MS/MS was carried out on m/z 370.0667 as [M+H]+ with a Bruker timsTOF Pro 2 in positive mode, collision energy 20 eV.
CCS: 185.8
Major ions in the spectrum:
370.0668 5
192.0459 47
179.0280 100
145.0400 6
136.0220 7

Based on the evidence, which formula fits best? C18H12FN3O3S
Canonical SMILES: O=C1CC(Sc2nnc(-c3ccccc3)o2)C(=O)N1c1ccccc1F
